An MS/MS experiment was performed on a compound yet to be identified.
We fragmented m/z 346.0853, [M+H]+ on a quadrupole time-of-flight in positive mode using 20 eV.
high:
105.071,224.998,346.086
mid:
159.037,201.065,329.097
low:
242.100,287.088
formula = C16H15N3O4S
groups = sulfonamide, benzene ring, pyrimidine
smiles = Cc1cccc(CNS(=O)(=O)c2ccc3[nH]c(=O)[nH]c(=O)c3c2)c1
